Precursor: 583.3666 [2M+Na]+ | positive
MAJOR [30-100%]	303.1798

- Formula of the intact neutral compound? C14H24N4O2
- Note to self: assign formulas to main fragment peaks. 303.1798 C14H24N4NaO2+
- Instrument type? Bruker timsTOF Pro 2
- Energy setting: 40 eV
- Collision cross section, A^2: 243.3
